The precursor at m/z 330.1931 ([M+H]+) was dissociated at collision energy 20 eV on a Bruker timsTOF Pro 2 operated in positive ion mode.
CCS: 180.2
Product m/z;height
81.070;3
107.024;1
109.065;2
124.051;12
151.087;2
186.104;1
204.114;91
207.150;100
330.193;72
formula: C17H23N5O2
smiles: CC(C)(C)c1noc(C2(NC(=O)c3cnccn3)CCCCC2)n1
name: N-[1-(3-tert-butyl-1,2,4-oxadiazol-5-yl)cyclohexyl]pyrazine-2-carboxamide
